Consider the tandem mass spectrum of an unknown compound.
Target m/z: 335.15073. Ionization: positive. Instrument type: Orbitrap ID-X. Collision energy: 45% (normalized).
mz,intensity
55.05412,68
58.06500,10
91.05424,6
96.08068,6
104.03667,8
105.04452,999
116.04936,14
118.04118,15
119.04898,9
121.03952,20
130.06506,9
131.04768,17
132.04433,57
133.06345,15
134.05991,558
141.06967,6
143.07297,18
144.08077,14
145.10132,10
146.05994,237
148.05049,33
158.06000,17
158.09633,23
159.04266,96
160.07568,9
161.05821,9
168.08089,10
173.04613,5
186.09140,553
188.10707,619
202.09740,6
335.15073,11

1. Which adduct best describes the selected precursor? [M+H]+
2. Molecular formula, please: C19H18N4O2
3. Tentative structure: CC(C)C(c1nc(-c2cccnc2)no1)N1Cc2ccccc2C1=O
